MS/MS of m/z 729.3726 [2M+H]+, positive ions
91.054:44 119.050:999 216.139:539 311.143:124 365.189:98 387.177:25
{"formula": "C19H28N2O3S", "precursor_ion": "C38H57N4O6S2+", "groups": "amide, sulfonamide, benzene ring", "smiles": "N(C1CCC1)(C1CCCN(C(=O)c2cccc(C)c2)CC1)S(C)(=O)=O", "instrument": "Bruker timsTOF Pro 2", "collision_energy": "60 eV", "ccs": "266.4"}
